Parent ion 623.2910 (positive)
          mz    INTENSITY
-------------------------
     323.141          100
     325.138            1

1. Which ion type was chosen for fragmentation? [2M+Na]+
2. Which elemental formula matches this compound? C14H24N2O3S
3. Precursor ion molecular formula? C28H48N4NaO6S2+
4. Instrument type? Bruker timsTOF Pro 2
5. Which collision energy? 40 eV
6. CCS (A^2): 242.0
